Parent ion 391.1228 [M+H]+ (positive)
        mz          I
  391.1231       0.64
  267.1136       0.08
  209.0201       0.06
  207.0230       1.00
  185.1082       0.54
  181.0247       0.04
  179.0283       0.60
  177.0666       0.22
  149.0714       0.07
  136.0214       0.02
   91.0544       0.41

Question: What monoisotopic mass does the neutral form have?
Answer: 390.1150
Question: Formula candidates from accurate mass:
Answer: C21H18N4O2S (+1.2 ppm), C10H20F6N4O3S (-1.3 ppm), C15H20ClF5N2O2 (+5.6 ppm), C16H24FN2O4PS (-5.9 ppm); 156 CHNOPSFCl formulas within 10 ppm
Question: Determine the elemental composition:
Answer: C21H18N4O2S
Question: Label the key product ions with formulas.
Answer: 185.1082 C12H13N2+, 179.0283 C8H7N2OS+, 149.0714 C8H9N2O+, 91.0544 C7H7+
Question: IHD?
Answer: 15
Question: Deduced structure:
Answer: O=C(CCc1nc(-c2ccsc2)no1)N(Cc1ccccc1)c1ccccn1
Question: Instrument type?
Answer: Bruker timsTOF Pro 2
Question: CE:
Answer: 20 eV
Question: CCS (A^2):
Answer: 186.6
